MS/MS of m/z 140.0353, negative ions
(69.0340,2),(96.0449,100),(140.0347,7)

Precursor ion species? [M-H]-
Neutral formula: C6H7NO3
Which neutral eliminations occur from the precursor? CO2 (carbon dioxide) to 96.0449
Proposed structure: CCc1ncoc1C(=O)O
Molecule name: 4-ETHYL-1,3-OXAZOLE-5-CARBOXYLIC ACID
MS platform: Orbitrap ID-X
Which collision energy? NCE 15
